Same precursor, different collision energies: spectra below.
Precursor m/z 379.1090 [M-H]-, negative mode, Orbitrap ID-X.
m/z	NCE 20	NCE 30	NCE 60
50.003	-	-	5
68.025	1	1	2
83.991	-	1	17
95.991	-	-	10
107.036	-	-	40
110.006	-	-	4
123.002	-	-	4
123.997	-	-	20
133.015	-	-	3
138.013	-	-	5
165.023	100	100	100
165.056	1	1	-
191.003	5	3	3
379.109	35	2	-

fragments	165.023 C6H5N4S-; 107.036 C4H3N4-; 83.991 C3H2NS-
formula	C17H16N8OS
smiles	O=C(NCc1ccccc1Cn1cncn1)Nc1cn[nH]c1-c1nccs1
